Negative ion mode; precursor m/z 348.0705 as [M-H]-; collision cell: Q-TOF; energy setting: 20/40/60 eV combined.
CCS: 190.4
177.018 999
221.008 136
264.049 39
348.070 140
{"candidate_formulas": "C17H16FNO4S (-1.8 ppm), C12H19N3O5S2 (+3.3 ppm), C14H18Cl2FN3O2 (+5.1 ppm), C10H13F6N5S (-5.2 ppm), C11H14F2N5O4P (+7.5 ppm); 100 CHNOPSFCl formulas within 10 ppm", "formula": "C17H16FNO4S", "name": "2-{4-[5-(4-fluorophenyl)thiophene-2-carbonyl]morpholin-2-yl}acetic acid", "smiles": "O=C(O)CC1CN(C(=O)c2ccc(-c3ccc(F)cc3)s2)CCO1"}
